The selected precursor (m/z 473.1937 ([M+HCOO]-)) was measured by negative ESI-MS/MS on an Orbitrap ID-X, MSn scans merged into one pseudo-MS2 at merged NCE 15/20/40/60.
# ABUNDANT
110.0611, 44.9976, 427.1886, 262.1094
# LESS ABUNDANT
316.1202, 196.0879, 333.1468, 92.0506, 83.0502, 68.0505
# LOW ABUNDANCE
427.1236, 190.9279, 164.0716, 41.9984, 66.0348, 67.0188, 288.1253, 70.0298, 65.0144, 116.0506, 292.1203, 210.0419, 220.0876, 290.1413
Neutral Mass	428.1961
Formula	C24H24N6O2
Rdbe	16
Groups	amide; benzene ring; furan; pyrazole
Smiles	Cc1ccc(CNC(=O)CCc2nnc3c4cc(-c5ccc(C)c(C)c5)nn4ccn23)o1
